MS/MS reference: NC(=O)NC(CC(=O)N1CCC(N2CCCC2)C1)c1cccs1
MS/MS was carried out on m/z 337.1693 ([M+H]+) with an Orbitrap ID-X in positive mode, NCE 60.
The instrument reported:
m/z;Relative
167.1181;22
141.1386;14
139.1228;7
139.0866;100
137.0055;77
124.1119;25
113.1072;15
109.0105;19
97.0104;10
84.0805;6
82.0649;14
70.0649;27
